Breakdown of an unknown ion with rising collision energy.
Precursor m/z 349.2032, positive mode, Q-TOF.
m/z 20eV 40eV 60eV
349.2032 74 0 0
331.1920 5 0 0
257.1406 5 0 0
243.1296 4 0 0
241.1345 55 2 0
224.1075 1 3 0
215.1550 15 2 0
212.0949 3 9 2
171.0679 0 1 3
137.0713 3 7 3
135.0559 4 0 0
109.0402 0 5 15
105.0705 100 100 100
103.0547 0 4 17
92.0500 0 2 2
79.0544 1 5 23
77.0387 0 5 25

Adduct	[M+H]+
Formula	C21H24N4O
Smiles	CCn1nc(C)cc1C(=O)N(Cc1ccccn1)Cc1ccccc1C
